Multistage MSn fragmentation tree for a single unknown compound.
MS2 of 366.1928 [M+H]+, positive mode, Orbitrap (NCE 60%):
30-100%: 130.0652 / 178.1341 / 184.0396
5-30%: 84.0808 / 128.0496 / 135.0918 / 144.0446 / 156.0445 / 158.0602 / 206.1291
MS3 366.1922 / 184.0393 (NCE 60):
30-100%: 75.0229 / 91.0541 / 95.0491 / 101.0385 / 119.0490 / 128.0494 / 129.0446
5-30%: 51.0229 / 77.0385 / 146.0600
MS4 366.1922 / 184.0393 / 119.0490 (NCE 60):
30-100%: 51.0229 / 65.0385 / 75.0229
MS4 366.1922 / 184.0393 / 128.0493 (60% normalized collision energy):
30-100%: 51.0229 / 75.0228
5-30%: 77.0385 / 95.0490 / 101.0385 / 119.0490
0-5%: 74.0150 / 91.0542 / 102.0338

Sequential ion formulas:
C20H24N5O2+, minus C9H18N4 gives C11H6NO2+, minus C2O2 gives C9H6N+
formula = C20H23N5O2
smiles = Cc1cc(C2CCCN(C(=O)Cn3cc(C(N)=O)c4ccccc43)C2)n[nH]1
